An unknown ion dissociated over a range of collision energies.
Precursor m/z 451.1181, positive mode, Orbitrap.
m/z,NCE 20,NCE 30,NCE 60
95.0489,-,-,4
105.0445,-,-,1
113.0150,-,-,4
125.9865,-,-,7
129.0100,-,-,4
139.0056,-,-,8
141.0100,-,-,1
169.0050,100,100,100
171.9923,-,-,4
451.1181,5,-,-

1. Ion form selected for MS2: [M+H]+
2. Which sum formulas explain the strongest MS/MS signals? 169.0050 C8H6ClO2+
3. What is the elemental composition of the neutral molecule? C22H24Cl2N2O4
4. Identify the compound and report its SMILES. COc1ccc(Cl)cc1C(=O)N1CC(C)N(C(=O)c2cc(Cl)ccc2OC)CC1C
